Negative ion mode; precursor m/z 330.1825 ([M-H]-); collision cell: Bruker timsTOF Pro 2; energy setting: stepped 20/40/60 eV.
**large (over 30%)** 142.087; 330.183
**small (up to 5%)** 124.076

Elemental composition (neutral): C18H25N3O3
SMILES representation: C1CC(C(NC(=O)NC2CCC(C(=O)O)CC2)c2ccccn2)C1
